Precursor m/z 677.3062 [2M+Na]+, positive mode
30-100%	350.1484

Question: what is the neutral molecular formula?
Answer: C18H21N3O3
Question: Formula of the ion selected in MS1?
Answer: C36H42N6NaO6+
Question: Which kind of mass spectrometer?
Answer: Bruker timsTOF Pro 2
Question: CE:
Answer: 20 eV
Question: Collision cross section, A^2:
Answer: 255.9
